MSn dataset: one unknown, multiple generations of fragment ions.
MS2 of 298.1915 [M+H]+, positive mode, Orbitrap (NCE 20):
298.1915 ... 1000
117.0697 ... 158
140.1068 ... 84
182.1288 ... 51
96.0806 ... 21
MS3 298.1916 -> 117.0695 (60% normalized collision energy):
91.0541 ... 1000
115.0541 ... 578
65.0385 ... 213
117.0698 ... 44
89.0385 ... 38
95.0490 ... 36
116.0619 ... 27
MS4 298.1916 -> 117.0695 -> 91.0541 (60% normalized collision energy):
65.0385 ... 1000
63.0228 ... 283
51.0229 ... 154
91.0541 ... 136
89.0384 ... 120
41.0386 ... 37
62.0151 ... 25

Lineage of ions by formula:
C18H24N3O+ -(C9H15N3O)-> C9H9+ -(C2H2)-> C7H7+
1. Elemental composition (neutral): C18H23N3O
2. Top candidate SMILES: c12ccccc1CCC2c1noc(CCC2CCCNC2)n1
